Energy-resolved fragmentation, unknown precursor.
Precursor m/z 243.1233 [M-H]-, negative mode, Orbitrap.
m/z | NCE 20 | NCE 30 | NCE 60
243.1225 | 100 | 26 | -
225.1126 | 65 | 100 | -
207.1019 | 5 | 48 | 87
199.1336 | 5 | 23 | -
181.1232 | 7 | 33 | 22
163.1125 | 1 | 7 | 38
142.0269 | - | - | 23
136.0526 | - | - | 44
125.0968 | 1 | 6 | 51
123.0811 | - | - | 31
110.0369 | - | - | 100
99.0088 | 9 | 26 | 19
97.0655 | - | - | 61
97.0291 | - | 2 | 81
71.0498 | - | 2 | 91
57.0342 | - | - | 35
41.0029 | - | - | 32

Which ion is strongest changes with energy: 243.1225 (C12H19O5-) at the low end, 110.0369 (C6H6O2-) at the high end.
{"formula": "C12H20O5", "class": "Organic acids and derivatives > Keto acids and derivatives > Medium-chain keto acids and derivatives", "smiles": "O=C(O)CCCCCCCC(=O)CCC(=O)O", "name": "4-Oxododecanedioic acid", "reported_from": "Fusarium fujikuroi"}
